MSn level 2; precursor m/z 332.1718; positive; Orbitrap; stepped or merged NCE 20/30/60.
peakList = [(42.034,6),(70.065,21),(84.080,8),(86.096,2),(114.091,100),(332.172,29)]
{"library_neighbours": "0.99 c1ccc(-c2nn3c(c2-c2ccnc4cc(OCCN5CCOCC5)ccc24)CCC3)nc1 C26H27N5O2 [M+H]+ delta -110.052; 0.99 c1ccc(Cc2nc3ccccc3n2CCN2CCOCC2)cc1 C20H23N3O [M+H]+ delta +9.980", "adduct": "[M+H]+", "neutral_mass": "331.1644", "formula": "C16H21N5O3", "fragments": "114.091 C6H12NO+; 84.080 C5H10N+; 70.065 C4H8N+", "smiles": "O=C(Nc1cnn(CCN2CCOCC2)c1)c1cc(C2CC2)on1"}
